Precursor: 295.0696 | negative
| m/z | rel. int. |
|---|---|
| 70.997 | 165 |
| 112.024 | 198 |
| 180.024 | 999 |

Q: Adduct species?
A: [M-H]-
Q: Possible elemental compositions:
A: C12H16N4OS2 (+1.1 ppm), C11H18ClFN2O2S (+2.4 ppm), C16H15ClF2O (-3.6 ppm), C7H8F4N8O (+3.9 ppm), C13H19Cl2FO2 (+7.6 ppm); 53 CHNOPSFCl formulas within 10 ppm
Q: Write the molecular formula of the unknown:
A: C12H16N4OS2
Q: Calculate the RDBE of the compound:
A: 7
Q: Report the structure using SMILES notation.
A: Cc1nc(C)c(C(=O)Nc2nnc(CC(C)C)s2)s1
Q: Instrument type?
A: Bruker timsTOF Pro 2
Q: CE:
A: 40 eV
Q: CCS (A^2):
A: 175.2
